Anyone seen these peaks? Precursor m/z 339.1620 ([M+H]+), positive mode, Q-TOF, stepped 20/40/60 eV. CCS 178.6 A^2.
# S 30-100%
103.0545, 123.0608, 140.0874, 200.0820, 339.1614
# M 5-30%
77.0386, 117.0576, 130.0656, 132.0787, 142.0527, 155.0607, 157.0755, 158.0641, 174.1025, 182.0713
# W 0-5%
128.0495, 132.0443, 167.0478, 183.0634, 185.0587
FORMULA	C19H19FN4O
GROUPS	urea, benzene ring, pyrazole, aryl fluoride
SMILES	Cn1cc(-c2ccccc2)c(NC(=O)NCCc2cccc(F)c2)n1
